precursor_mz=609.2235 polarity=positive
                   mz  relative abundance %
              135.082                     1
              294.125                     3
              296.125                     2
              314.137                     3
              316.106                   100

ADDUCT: [2M+Na]+
FORMULA: C17H15N3O2
PRECURSOR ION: C34H30N6NaO4+
FRAGMENTS: 316.106 C17H15N3NaO2+
SMILES: N#CCCN(Cc1ccco1)C(=O)c1ccc2cc[nH]c2c1
INSTRUMENT: Bruker timsTOF Pro 2
COLLISION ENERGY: 20/40/60 eV combined
CCS: 242.4
